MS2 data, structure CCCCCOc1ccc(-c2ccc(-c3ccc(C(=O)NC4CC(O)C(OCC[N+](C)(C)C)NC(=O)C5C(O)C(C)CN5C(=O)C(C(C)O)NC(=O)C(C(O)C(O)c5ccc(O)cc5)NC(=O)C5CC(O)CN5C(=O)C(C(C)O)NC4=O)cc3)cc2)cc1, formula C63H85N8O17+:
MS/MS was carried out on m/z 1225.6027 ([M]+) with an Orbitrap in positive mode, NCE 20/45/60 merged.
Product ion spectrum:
picco 60.0807 int. 7 C3H10N+, picco 86.0599 int. 8, picco 104.1069 int. 100 C5H14NO+, picco 343.1703 int. 12
